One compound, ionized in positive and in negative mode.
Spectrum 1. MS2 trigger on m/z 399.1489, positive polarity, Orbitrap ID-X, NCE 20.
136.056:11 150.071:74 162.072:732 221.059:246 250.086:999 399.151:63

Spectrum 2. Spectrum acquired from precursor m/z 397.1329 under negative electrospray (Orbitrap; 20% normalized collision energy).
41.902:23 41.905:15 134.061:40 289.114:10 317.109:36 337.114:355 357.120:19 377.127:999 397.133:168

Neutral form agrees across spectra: 398.1416 from 399.1489 as [M+H]+, 398.1402 from 397.1329 as [M-H]-.
{"formula": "C20H19F5N2O", "fragments": "from the [M-H]- precursor, 377.127 C20H17F4N2O-, 337.114 C20H15F2N2O-, 134.061 C8H8NO-", "smiles": "Fc1ccc2c(CCNCc3cccc(OCC(F)(F)C(F)F)c3)c[nH]c2c1", "name": "Idalopirdine"}
